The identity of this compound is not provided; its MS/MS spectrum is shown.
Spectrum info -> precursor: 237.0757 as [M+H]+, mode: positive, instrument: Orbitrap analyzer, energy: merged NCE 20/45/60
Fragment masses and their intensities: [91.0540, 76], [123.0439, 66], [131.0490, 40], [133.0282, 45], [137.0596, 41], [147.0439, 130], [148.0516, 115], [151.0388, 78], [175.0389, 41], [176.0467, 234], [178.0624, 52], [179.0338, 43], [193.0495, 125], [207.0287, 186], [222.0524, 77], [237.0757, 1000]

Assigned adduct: [M+H]+. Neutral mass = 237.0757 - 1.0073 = 236.0684 Da.
Searched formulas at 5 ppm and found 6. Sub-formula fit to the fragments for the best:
C12H12O5 -0.2 ppm, 100%
C10H14F2O2S +0.7 ppm, 75%
C7H13ClN4O3 +3.4 ppm, 37%
C6H13N4O4P +4.2 ppm, 58%
The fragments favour C12H12O5 (-0.2 ppm; RDBE 7).
Can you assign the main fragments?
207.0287 C10H7O5+, loss of C2H6
193.0495 C10H9O4+, loss of C2H4O
176.0467 C10H8O3+, loss of C2H5O2
148.0516 C9H8O2+, loss of C3H5O3
147.0439 C9H7O2+, loss of C3H6O3
Pathway, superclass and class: Shikimates and Phenylpropanoids / Coumarins / Simple coumarins
Where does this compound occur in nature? Zanthoxylum ailanthoides, Zanthoxylum nitidum, Zanthoxylum integrifoliolum, Bupleurum salicifolium and others
Spectrum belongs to Dimethylfraxetin (C12H12O5); structure given as COc1cc2ccc(=O)oc2c(OC)c1OC.
